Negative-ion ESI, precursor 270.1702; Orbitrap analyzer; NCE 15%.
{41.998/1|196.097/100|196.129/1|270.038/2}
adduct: [M-H]-
formula: C14H25NO4
smiles: CC(C)(C)OC(=O)NC(CC1CCCCC1)C(=O)O
name: Boc-dl-cha-oh
